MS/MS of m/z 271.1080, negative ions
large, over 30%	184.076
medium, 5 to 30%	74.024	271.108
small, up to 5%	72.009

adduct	[M-H]-
candidate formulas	C7H20N4O5S (-0.6 ppm), C12H20ClF3O (-0.7 ppm), C10H16F4N2O2 (+1.8 ppm), C15H16N2O3 (-3.0 ppm), C15H19ClF2 (+3.5 ppm); 12 CHNOPSFCl formulas within 5 ppm
formula	C15H16N2O3
precursor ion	C15H15N2O3-
fragments	184.076 C12H10NO-, 74.024 C2H4NO2-
smiles	CC(=O)c1ccc2cc(NCC(N)C(=O)O)ccc2c1
name	L-ANAP
instrument	Orbitrap ID-X
collision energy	NCE 30
